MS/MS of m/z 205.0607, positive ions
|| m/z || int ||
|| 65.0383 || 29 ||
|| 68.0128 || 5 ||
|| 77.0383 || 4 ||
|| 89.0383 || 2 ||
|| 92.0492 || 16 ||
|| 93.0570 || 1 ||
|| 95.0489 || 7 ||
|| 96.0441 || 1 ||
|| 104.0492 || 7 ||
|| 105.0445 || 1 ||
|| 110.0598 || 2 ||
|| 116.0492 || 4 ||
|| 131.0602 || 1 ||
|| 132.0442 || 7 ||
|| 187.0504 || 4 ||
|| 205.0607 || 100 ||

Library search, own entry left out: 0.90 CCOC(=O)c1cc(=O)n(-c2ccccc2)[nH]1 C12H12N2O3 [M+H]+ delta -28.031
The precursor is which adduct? [M+H]+
Formula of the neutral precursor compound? C10H8N2O3
Anything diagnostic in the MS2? 77.0383 = phenyl
Any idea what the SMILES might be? O=C(O)c1cc(=O)n(-c2ccccc2)[nH]1
Name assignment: 5-oxo-1-phenyl-2,5-dihydro-1H-pyrazole-3-carboxylic acid
Instrument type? Orbitrap ID-X
Collision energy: merged NCE 20/60
